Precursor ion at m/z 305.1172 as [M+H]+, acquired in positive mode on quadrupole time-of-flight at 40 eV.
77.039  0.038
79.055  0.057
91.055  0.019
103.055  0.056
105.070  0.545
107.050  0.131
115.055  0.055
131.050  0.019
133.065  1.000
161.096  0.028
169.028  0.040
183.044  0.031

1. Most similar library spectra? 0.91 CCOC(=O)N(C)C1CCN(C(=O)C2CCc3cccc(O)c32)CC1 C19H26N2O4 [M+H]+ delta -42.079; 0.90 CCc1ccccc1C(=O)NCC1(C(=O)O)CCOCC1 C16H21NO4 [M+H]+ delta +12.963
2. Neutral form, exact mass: 304.1091
3. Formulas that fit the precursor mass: C9H21FN2O6S (-1.7 ppm), C15H17ClN4O (+2.7 ppm), C15H16F4O2 (+4.2 ppm), C8H14ClFN10 (+7.8 ppm); 51 CHNOPSFCl formulas within 10 ppm
4. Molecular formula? C15H17ClN4O
5. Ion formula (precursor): C15H18ClN4O+
6. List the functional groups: benzene ring; pyrimidine; aryl chloride
7. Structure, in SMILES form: CCOc1ccc(C2CC2Nc2ncnc(N)c2Cl)cc1
